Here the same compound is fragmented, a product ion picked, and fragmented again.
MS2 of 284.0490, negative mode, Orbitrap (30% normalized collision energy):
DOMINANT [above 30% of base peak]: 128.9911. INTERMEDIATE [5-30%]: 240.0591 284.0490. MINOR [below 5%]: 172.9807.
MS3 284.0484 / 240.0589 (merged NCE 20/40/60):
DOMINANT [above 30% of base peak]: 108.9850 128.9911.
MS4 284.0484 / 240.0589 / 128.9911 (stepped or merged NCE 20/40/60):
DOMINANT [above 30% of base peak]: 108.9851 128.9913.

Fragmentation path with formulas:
C13H12ClFNO3-, minus CO2 gives C12H12ClFNO-, minus C6H9NO gives C6H3ClF-
Q: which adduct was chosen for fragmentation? [M-H]-
What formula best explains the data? C13H13ClFNO3
Assigned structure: CC1(C(=O)O)CCN(C(=O)c2ccc(Cl)cc2F)C1
Which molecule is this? 1-(4-chloro-2-fluorobenzoyl)-3-methylpyrrolidine-3-carboxylic acid
